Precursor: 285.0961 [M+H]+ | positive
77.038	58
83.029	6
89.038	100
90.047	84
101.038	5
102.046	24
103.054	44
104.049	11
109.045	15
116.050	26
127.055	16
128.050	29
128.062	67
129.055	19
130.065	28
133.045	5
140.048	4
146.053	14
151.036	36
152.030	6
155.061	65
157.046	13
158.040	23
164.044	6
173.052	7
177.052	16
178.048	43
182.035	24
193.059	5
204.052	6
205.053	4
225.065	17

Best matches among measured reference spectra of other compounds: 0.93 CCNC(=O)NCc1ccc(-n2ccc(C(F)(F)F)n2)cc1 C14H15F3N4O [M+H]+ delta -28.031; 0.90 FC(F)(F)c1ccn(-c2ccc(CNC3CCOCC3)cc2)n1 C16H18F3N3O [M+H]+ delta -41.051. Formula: C12H11F3N4O. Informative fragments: 77.038 = phenyl. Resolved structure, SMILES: c1cc(CNC(N)=O)ccc1-n1ccc(C(F)(F)F)n1. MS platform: Bruker timsTOF Pro 2. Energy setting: 60 eV. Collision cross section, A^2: 169.6.
